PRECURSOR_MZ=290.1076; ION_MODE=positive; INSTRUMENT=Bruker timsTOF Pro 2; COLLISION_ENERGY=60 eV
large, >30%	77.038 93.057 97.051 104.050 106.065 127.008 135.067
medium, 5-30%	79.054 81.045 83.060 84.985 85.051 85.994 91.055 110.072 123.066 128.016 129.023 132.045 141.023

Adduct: [M+H]+
Formula: C13H15N5OS
Smiles: C=CCn1c(N)nnc1SCC(=O)Nc1ccccc1
Name: 2-{[5-amino-4-(prop-2-en-1-yl)-4H-1,2,4-triazol-3-yl]sulfanyl}-N-phenylacetamide
